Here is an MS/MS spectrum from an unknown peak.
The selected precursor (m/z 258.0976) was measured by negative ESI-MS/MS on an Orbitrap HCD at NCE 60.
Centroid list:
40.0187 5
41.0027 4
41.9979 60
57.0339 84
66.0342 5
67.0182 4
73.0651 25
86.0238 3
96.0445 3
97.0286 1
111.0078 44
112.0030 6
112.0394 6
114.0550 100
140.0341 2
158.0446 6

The [M-H]- assignment implies a neutral mass of 258.0976 + 1.0073 = 259.1049 Da.
Within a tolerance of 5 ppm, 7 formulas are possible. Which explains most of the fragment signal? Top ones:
C9H19F2NO3S -1.9 ppm, 80%
C12H18FNO2S +2.5 ppm, 84%
C11H17NO6 -2.7 ppm, 100%
With C11H17NO6, the peak at m/z 111.0078 becomes C5H3O3-; with C12H18FNO2S it stays unassigned.
In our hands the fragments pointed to C11H17NO6: -2.7 ppm, RDBE 4.
Product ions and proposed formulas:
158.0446 C6H8NO4-, loss of a Boc group, as isobutene + CO2 (C5H8O2)
114.0550 C5H8NO2-, loss of C6H8O4
112.0394 C5H6NO2-, loss of C6H10O4
112.0030 C4H2NO3-, loss of C7H14O3
111.0078 C5H3O3-, loss of C6H13NO3
73.0651 C4H9O-, loss of C7H7NO5
66.0342 C4H4N-, loss of C7H12O6
57.0339 C3H5O-, loss of C8H11NO5
41.9979 CNO-, loss of C10H16O5; cyanate
ID: CC(C)(C)OC(=O)N1CCC(C(=O)O)C1C(=O)O  FORMULA: C11H17NO6
